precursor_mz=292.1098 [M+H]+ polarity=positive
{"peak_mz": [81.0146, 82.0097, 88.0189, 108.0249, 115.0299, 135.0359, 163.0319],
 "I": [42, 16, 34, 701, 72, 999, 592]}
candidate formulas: C14H14FN3O3 (+2.1 ppm), C12H16F3N3S (+2.8 ppm), C8H15FN7O2P (+5.6 ppm), C8H16F3N3O5 (-5.8 ppm); 36 CHNOPSFCl formulas within 10 ppm
formula: C14H14FN3O3
rdbe: 9
smiles: COC(=O)C1(CNC(=O)c2ccc3[nH]cnc3c2F)CC1
instrument: Bruker timsTOF Pro 2
collision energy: 60 eV
ccs: 164.9
